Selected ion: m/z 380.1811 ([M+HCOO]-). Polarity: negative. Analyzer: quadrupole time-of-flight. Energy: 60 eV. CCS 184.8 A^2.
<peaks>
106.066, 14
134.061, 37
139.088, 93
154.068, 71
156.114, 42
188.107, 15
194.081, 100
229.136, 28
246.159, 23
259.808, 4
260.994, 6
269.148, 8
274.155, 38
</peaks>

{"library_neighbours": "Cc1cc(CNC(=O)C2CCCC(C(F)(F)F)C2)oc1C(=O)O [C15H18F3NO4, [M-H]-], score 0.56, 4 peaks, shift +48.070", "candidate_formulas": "C15H24F3N3O2 (+2.5 ppm), C17H25N3O4 (-4.8 ppm), C14H30N3O2PS (+9.7 ppm); 29 CHNOPSFCl formulas within 10 ppm", "formula": "C15H24F3N3O2", "smiles": "NC(=O)CN1CCCC(NC(=O)C2CCCC(C(F)(F)F)C2)C1"}
